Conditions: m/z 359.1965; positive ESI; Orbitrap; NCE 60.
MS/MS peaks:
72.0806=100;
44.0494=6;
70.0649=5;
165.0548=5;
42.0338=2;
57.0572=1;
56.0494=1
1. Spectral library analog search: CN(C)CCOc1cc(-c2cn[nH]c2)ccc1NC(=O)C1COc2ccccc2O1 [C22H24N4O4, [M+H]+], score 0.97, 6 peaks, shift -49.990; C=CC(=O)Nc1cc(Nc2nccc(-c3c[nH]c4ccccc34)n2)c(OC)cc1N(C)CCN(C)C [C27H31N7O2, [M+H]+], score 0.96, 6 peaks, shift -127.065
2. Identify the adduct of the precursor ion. [M+H]+
3. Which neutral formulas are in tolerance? C20H26N2O4 (-0.1 ppm), C15H27ClN6O2 (+2.3 ppm), C13H23F5N6 (-3.4 ppm); 28 CHNOPSFCl formulas within 5 ppm
4. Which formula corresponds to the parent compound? C20H26N2O4
5. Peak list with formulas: 165.0548 C9H9O3+; 72.0806 C4H10N+; 70.0649 C4H8N+; 44.0494 C2H6N+
6. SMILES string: COc1ccc(C(=O)NCc2ccc(OCCN(C)C)cc2)cc1OC
7. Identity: Itopride
